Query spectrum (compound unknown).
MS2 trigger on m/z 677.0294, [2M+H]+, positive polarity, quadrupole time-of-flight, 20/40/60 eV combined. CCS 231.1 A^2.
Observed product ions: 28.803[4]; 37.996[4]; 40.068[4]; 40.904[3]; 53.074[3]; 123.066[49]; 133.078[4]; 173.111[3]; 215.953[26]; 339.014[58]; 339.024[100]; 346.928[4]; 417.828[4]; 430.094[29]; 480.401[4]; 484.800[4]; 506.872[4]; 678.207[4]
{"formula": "C10H9F3N4O2S2", "smiles": "O=S(=O)(c1ccc(C(F)(F)F)s1)N1CCn2cnnc2C1"}
